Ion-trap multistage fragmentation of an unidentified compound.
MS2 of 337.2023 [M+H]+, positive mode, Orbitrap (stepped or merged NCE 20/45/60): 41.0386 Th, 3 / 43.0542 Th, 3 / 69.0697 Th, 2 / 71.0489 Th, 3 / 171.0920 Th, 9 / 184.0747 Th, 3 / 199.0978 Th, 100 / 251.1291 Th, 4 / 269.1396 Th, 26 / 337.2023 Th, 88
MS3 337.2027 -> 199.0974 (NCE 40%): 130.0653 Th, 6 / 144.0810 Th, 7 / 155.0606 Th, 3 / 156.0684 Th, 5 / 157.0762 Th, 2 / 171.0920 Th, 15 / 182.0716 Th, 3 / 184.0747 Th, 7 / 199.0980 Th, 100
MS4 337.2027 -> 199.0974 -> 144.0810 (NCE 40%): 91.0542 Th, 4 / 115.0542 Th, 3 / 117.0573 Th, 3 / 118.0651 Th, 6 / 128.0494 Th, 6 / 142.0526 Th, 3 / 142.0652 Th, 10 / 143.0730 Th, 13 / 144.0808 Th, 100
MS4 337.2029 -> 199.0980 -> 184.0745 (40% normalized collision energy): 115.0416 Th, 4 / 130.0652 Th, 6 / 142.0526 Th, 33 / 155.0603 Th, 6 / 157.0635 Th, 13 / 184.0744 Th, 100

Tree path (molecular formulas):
C20H25N4O+ -(C9H14O)-> C11H11N4+ -(CHN3)-> C10H10N+
C20H25N4O+ -(C9H14O)-> C11H11N4+ -(CH3)-> C10H8N4+
FORMULA	C20H24N4O
SMILES	CCCc1nc(-c2cc3ccc(C)cc3nc2NC2CCCC2)no1
